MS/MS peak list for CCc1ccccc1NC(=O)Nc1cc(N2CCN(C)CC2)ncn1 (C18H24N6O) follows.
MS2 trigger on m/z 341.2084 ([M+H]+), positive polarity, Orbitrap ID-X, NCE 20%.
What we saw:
major (> 30 %): 341.2080 [C18H25N6O+] | moderate (5–30 %): 137.0821 [C6H9N4+], 194.1399 [C9H16N5+], 220.1193 [C10H14N5O+] | minor (≤ 5 %): 163.0614 [C7H7N4O+], 284.1508 [C15H18N5O+]
